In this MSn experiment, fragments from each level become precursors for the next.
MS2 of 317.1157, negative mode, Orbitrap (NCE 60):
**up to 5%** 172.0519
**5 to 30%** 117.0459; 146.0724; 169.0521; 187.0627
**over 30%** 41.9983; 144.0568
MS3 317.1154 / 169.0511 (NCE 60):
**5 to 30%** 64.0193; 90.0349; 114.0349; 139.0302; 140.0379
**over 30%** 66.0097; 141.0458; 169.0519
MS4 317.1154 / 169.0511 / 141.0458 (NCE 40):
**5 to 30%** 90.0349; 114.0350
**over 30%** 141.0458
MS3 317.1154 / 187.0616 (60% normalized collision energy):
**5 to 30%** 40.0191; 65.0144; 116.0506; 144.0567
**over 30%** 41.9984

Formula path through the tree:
C17H13N6O-, minus C8H8N2O gives C9H5N4-, minus N2 gives C9H5N2-
C17H13N6O-, minus C8H6N2 gives C9H7N4O-
How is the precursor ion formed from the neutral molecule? [M-H]-. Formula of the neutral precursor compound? C17H14N6O. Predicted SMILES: O=C(NCc1nc2ccccc2[nH]1)c1cc(-c2ccncc2)n[nH]1.
